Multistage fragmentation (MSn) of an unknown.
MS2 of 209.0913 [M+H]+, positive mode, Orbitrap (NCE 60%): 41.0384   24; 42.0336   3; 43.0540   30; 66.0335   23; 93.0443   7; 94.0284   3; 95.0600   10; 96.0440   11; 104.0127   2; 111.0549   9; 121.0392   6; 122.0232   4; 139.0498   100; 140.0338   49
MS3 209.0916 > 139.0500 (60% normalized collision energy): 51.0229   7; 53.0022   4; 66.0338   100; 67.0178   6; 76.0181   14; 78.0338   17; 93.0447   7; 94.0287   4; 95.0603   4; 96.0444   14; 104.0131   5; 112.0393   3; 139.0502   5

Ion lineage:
C10H13N2O3+ -(C4H6O)-> C6H7N2O2+
FORMULA	C10H12N2O3
NAME	2-isobutyramidoisonicotinic acid
SMILES	O=C(O)c1ccnc(NC(=O)C(C)C)c1
